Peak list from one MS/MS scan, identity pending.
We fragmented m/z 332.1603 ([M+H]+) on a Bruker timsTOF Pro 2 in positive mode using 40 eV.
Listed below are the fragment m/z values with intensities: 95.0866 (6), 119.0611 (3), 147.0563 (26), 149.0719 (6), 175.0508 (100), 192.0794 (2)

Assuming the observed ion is [M+H]+, M is 332.1603 - 1.0073 = 331.1530 Da.
Formula: C17H21N3O4, -0.6 ppm, RDBE 9 (one of 43 candidates at 10 ppm).
Can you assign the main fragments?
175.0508 C9H7N2O2+, loss of C8H15NO2
149.0719 C8H9N2O+, loss of C9H13NO3
147.0563 C8H7N2O+, loss of C9H15NO3
119.0611 C7H7N2+, loss of C10H15NO4
95.0866 C7H11+, loss of C10H11N3O4
Bond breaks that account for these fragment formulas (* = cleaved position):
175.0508 *C(=O)c1ccc2[nH]c(=O)n(C)c2c1
149.0719 *c1ccc2[nH]c(=O)n(C)c2c1
147.0563 *c1ccc2[nH]c(=O)n(C)c2c1
95.0866 *CC1(*)CCCCC1
Hit: 1-{[(3-methyl-2-oxo-2,3-dihydro-1H-1,3-benzodiazol-5-yl)formamido]methyl}cyclohexane-1-carboxylic acid, C17H21N3O4, Cn1c(=O)[nH]c2ccc(C(=O)NCC3(C(=O)O)CCCCC3)cc21
